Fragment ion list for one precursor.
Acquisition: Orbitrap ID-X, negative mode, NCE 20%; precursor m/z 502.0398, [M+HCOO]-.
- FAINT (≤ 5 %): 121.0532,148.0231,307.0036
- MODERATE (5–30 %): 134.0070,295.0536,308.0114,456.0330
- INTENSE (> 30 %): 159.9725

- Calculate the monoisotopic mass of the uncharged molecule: 457.0419
- Losses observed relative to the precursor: CH2O2 (formic acid from the adduct) to 456.0330
- Determine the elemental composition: C22H17Cl2N3O2S
- Substance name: diflapolin
- Structure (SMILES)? Cc1cc(OCc2nc3ccccc3s2)ccc1NC(=O)Nc1ccc(Cl)c(Cl)c1
